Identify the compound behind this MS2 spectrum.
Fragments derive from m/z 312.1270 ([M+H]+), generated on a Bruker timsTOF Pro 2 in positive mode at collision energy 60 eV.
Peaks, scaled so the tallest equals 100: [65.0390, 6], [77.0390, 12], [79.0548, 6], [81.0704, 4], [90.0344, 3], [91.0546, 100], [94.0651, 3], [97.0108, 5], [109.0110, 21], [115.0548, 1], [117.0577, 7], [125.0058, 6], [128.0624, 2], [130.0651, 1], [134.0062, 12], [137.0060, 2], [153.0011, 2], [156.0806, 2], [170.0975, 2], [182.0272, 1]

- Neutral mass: 311.1191
- Deduce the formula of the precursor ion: C15H22NO4S+
- Which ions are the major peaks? 134.0062 C7H4NS+, 125.0058 C6H5OS+, 109.0110 C6H5S+, 97.0108 C5H5S+, 91.0546 C7H7+, 79.0548 C6H7+, 77.0390 C6H5+, 65.0390 C5H5+
- Calculated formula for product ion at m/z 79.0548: C6H7+
- Neutral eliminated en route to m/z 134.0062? C8H18O4
- Are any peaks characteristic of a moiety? 91.0546 = benzyl/tropylium; 77.0390 = phenyl
- What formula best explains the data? C15H21NO4S
- how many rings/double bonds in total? 6
- Please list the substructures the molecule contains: methoxy, sulfonamide, benzene ring
- Candidate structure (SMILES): COCc1ccccc1S(=O)(=O)N1CC2(CCOCC2)C1
